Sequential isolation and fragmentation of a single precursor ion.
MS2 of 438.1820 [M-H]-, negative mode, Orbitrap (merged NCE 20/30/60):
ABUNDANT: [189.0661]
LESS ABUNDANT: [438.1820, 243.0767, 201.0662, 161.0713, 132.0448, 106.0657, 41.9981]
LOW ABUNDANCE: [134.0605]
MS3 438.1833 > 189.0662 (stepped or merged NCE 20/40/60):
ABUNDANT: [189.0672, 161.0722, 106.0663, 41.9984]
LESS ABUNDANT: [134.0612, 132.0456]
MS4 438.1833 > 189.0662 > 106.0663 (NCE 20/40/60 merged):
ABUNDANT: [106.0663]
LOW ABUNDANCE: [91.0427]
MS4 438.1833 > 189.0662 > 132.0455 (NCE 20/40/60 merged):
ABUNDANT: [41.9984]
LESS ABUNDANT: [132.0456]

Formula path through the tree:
C27H24N3O3- -(C17H15NO)-> C10H9N2O2- -(C3HNO2)-> C7H8N-
C27H24N3O3- -(C17H15NO)-> C10H9N2O2- -(C2H3NO)-> C8H6NO-
Empirical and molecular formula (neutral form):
C27H25N3O3
Any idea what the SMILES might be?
Cc1cccc(N2C(=O)NC(CCC(=O)N3Cc4ccccc4-c4ccccc4C3)C2=O)c1
